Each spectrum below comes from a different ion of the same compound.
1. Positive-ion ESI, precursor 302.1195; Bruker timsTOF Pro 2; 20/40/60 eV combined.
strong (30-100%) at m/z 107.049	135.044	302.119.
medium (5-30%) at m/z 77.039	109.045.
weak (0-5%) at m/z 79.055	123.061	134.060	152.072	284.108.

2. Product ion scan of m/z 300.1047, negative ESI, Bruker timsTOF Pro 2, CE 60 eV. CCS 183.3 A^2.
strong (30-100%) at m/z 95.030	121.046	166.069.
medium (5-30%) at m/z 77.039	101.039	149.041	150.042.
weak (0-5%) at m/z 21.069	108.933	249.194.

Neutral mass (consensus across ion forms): 301.1122 from 302.1195 as [M+H]+; 301.1120 from 300.1047 as [M-H]-
1. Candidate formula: C17H16FNO3
2. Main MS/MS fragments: from the [M-H]- precursor, 166.069 C9H9FNO-; 149.041 C9H6FO-; 121.046 C8H6F-; 95.030 C6H4F-; 77.039 C6H5-
3. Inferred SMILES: O=C(CCc1ccc(F)cc1)NCc1ccc(C(=O)O)cc1
4. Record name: 4-{[3-(4-fluorophenyl)propanamido]methyl}benzoic acid
